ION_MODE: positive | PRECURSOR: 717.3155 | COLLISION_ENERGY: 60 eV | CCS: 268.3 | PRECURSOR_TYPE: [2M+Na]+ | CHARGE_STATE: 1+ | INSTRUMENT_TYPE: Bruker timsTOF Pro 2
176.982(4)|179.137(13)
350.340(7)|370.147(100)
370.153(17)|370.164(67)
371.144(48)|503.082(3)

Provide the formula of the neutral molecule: C21H21N3O2
What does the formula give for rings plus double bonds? 13
